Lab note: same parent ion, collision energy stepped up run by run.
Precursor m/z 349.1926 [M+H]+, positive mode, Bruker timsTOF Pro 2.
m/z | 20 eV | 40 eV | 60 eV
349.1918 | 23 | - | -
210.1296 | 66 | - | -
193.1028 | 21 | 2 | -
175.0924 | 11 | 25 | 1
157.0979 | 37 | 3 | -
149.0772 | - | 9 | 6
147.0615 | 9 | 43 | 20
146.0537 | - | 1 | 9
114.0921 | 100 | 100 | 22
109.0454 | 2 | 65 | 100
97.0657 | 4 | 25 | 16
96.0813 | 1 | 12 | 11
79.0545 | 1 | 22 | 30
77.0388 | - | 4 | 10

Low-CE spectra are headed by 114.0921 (C6H12NO+); high-CE spectra are headed by 109.0454 (C7H6F+).
{"fragments": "210.1296 C12H17FNO+; 193.1028 C12H14FO+; 175.0924 C12H12F+; 157.0979 C7H13N2O2+; 147.0615 C10H8F+; 114.0921 C6H12NO+; 109.0454 C7H6F+; 97.0657 C6H9O+", "formula": "C19H25FN2O3", "smiles": "O=C(NC1CC2CCC1O2)NC1(Cc2ccc(F)cc2)CCOCC1"}
